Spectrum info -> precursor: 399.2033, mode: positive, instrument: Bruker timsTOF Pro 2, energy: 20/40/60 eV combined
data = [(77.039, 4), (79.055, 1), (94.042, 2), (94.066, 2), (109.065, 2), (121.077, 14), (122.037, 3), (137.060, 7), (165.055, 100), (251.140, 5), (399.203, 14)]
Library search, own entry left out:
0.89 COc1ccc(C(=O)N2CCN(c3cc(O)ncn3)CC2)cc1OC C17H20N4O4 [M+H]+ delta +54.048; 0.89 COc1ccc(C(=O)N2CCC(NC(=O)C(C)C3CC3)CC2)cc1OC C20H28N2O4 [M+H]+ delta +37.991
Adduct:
[M+H]+
Which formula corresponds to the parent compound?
C21H26N4O4
What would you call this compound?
5-[4-(3,4-dimethoxybenzoyl)piperazine-1-carbonyl]-4,5,6,7-tetrahydro-1H-indazole
Report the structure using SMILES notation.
COc1ccc(C(=O)N2CCN(C(=O)C3CCc4[nH]ncc4C3)CC2)cc1OC
